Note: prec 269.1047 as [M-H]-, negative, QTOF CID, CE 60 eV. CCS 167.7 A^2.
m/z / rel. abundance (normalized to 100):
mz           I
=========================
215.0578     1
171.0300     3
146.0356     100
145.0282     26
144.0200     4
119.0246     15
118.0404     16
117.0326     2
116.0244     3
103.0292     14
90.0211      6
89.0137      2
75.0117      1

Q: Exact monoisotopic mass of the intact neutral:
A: 270.1117
Q: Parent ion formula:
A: C14H13N4O2-
Q: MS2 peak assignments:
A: 171.0300 C8H3N4O-; 146.0356 C7H4N3O-; 144.0200 C7H2N3O-; 118.0404 C6H4N3-
Q: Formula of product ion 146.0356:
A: C7H4N3O-
Q: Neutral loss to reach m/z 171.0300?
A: C6H10O
Q: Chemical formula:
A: C14H14N4O2
Q: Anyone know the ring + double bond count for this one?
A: 10
Q: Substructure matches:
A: amide; pyridine; pyrimidine
Q: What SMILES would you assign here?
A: O=C(NC1CC2CC2C1)c1cc2c(=O)[nH]cnc2cn1
